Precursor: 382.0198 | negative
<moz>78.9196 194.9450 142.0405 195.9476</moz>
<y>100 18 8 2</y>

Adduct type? [M-H]-. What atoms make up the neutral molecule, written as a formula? C18H14BrN3O2. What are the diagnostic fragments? 78.9196 = bromide. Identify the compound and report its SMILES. c12cccc(Br)c1oc(C(=O)N(C)Cc1nc3ccccc3[nH]1)c2. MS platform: Bruker timsTOF Pro 2. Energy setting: 60 eV. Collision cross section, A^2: 185.7.
